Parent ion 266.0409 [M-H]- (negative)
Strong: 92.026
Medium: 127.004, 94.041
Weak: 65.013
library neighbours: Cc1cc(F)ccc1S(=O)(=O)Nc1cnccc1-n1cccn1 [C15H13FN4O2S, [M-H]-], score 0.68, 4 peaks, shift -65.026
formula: C11H10FN3O2S
precursor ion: C11H9FN3O2S-
fragments: 127.004 C6H4FS-, 94.041 C4H4N3-
name: 3-fluoro-2-methyl-N-(pyrimidin-2-yl)benzene-1-sulfonamide
smiles: Cc1c(F)cccc1S(=O)(=O)Nc1ncccn1
instrument: Bruker timsTOF Pro 2
collision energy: 60 eV
ccs: 152.0
